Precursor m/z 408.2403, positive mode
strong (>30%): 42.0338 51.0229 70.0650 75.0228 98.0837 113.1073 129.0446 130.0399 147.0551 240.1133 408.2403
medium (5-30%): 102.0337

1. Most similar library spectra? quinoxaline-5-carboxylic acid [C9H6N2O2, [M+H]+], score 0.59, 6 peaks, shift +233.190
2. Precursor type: [M+H]+
3. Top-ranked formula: C23H29N5O2
4. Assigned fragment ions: 240.1133 C14H14N3O+, 129.0446 C8H5N2+, 113.1073 C6H13N2+, 98.0837 C5H10N2+, 75.0228 C6H3+, 70.0650 C4H8N+, 51.0229 C4H3+, 42.0338 C2H4N+
5. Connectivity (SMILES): CN1CCN(CC#CCOC2CCN(C(=O)c3cnc4ccccc4n3)CC2)CC1
6. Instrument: Orbitrap ID-X, MSn scans merged into one pseudo-MS2
7. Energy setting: stepped or merged NCE 20/40/45/60
